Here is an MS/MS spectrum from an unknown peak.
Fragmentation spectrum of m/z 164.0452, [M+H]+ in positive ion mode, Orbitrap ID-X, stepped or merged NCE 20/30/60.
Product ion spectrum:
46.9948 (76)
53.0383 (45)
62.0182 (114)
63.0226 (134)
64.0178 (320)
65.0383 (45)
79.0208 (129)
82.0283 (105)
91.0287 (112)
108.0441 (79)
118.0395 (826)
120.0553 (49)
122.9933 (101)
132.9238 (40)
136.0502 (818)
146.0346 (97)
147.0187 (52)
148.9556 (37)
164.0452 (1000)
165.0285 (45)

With [M+H]+ as the ion type, we get M = 164.0452 - 1.0073 = 163.0379.
Note: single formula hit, C7H5N3O2, err -1.6 ppm, RDBE 7 (window 5 ppm).
Annotated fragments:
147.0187 C7H3N2O2+, loss of ammonia (H3N)
146.0346 C7H4N3O+, loss of water (H2O)
136.0502 C6H6N3O+, loss of carbon monoxide (CO)
120.0553 C6H6N3+, loss of carbon dioxide (CO2)
118.0395 C6H4N3+, loss of formic acid (or H2O + CO) (CH2O2)
Output: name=Pyrazolo[1,5-b]pyridazine-3-carboxylic acid; formula=C7H5N3O2; smiles=O=C(O)c1cnn2ncccc12
